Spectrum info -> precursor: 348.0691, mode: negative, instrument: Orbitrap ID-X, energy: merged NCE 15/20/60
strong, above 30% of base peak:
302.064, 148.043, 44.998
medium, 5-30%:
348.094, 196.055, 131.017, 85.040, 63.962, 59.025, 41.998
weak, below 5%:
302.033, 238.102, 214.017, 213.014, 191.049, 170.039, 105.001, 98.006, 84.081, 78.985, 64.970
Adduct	[M+HCOO]-
Formula	C11H17N3O3S2
Smiles	CC1CS(=O)(=O)CCN1C(=O)NCCc1nccs1
